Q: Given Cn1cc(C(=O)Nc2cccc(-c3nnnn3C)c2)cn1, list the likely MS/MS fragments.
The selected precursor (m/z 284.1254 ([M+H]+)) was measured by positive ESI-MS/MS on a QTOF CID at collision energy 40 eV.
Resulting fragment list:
mz,intensity
82.0289,10
83.0602,6
90.0339,6
109.0400,100
117.0452,3
118.0524,3
131.0606,4
132.0683,4
133.0764,30
134.0603,17
146.0718,3
158.0712,3
159.0561,27
169.0400,11
227.0931,2
241.1089,49
Collision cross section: 169.4
